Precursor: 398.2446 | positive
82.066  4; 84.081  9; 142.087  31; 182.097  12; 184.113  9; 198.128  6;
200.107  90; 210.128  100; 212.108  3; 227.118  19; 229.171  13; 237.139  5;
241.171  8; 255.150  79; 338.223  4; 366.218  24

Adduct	[M+H]+
Neutral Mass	397.2365
Candidate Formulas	C23H31N3O3 (+2.0 ppm), C18H31F4N3O2 (+5.2 ppm), C17H36ClN3O5 (+7.5 ppm); 49 CHNOPSFCl formulas within 10 ppm
Formula	C23H31N3O3
Groups	amide; methoxy; carbamate; benzene ring; indole; piperidine
Smiles	CCc1cccc2c(C3CCN(C(=O)C4CCCN(C(=O)OC)C4)CC3)c[nH]c12
Instrument	Bruker timsTOF Pro 2
Collision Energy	40 eV
Ccs	204.2
